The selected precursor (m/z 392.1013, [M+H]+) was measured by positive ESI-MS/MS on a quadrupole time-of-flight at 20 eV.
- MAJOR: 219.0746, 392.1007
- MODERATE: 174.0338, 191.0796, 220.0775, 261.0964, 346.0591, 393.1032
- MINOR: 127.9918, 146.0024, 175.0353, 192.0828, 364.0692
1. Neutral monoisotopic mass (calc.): 391.0926
2. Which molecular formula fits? C14H16F3N5O3S
3. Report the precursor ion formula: C14H17F3N5O3S+
4. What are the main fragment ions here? 346.0591 C12H11F3N5O2S+, 219.0746 C9H10F3N2O+, 191.0796 C8H10F3N2+
5. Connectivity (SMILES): CCOC(=O)c1nnc(NC(=O)Cc2c(C)nn(CC(F)(F)F)c2C)s1
